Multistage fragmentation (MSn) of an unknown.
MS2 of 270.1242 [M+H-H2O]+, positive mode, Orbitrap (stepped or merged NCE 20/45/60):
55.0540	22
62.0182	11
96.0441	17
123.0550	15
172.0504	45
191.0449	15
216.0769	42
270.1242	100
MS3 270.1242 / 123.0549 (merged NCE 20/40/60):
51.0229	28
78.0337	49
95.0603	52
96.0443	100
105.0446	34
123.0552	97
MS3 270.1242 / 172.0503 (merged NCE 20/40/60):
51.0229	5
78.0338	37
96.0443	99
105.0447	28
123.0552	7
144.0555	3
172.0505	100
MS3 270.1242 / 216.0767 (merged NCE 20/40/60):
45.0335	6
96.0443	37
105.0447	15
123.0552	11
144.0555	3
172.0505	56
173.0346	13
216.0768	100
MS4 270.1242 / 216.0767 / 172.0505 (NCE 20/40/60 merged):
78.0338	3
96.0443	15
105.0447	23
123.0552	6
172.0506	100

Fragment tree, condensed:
C15H16N3O2+, minus C6H10O gives C9H6N3O+
C15H16N3O2+, minus C4H6 gives C11H10N3O2+, minus C2H4O gives C9H6N3O+
Proposed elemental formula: C15H17N3O3
Elucidated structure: O=C(c1cnc2ccccn2c1=O)N(CCO)C1CCC1
